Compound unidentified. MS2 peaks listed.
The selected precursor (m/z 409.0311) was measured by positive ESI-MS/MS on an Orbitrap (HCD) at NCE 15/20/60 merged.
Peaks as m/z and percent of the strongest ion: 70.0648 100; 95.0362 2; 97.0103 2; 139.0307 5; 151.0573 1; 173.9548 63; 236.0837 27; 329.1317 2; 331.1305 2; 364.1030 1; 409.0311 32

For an [M+H]+ ion, the uncharged species has mass 409.0311 - 1.0073 = 408.0238 Da.
The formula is C18H18BrClN2O2 (-0.5 ppm, RDBE 10).
Assign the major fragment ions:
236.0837 C13H15ClNO+, loss of C5H4BrNO
173.9548 C5H5BrNO+, loss of C13H14ClNO
139.0307 C8H8Cl+, loss of C10H11BrN2O2
70.0648 C4H8N+, loss of C14H11BrClNO2; pyrrolinium (proline/pyrrolidine immonium)
The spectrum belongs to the C18H18BrClN2O2 compound O=C(CCc1cccc(Cl)c1)N1CCC(Oc2ccncc2Br)C1.
Closely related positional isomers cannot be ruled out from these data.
